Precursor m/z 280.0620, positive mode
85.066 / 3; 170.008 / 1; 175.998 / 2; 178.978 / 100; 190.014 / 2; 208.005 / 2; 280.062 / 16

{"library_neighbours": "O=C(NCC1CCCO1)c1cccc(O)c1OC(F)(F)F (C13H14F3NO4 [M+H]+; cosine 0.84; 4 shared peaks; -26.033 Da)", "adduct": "[M+H]+", "formula": "C11H12F3NO2S", "groups": "amide; alcohol; thiophene; trifluoromethyl", "smiles": "O=C(c1cscc1C(F)(F)F)N1CC(CCO)C1", "instrument": "Bruker timsTOF Pro 2", "collision_energy": "20 eV", "ccs": "152.9"}
